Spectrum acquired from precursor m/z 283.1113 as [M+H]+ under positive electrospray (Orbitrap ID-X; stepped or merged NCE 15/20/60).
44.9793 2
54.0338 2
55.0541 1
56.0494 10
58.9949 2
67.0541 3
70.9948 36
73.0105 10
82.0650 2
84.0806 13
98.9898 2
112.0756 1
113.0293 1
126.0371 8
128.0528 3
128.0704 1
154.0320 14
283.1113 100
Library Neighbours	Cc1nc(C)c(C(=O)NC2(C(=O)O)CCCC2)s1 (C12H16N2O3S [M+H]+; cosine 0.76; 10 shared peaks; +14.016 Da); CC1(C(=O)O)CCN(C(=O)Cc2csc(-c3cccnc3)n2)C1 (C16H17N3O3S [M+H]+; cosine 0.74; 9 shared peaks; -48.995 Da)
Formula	C13H18N2O3S
Smiles	c1(CC)nc(C)c(C(=O)N2CCC(C)(C(=O)O)C2)s1
